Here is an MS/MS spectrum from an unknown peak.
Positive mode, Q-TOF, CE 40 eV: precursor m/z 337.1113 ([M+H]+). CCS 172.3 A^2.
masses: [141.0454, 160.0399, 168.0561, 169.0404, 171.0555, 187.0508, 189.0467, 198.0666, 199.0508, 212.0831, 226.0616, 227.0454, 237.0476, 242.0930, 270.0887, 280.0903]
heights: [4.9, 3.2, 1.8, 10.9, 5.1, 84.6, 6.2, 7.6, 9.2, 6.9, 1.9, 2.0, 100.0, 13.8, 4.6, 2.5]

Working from [M+H]+: M = 337.1113 - 1.0073 = 336.1040 Da.
Mass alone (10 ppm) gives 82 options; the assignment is C15H14F2N4O3, error +1.9 ppm, RDBE 10.
So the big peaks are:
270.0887 C14H12N3O3+, loss of CH3F2N
237.0476 C11H7F2N2O2+, loss of C4H8N2O
199.0508 C11H7N2O2+, loss of C4H8F2N2O
198.0666 C11H8N3O+, loss of C4H7F2NO2
187.0508 C10H7N2O2+, loss of C5H8F2N2O
171.0555 C10H7N2O+, loss of C5H8F2N2O2
Spectrum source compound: O=C1CN(C(=O)c2c[nH]nc2-c2cccc(OC(F)F)c2)CCN1, C15H14F2N4O3.
